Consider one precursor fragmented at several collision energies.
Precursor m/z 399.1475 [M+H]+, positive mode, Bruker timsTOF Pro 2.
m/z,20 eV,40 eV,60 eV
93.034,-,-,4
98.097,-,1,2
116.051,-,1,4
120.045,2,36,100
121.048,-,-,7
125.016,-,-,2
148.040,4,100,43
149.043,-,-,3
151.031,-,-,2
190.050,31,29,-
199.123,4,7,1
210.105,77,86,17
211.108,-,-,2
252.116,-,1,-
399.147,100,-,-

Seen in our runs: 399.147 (C22H24ClN2O3+) tops the low-energy scan, 120.045 (C7H6NO+) tops the high-energy scan.
fragments: 210.105 C12H17ClN+, 190.050 C10H8NO3+, 148.040 C8H6NO2+, 120.045 C7H6NO+
formula: C22H23ClN2O3
smiles: CC1(c2cccc(Cl)c2)CCN(C(=O)CC2Oc3ccccc3NC2=O)CC1
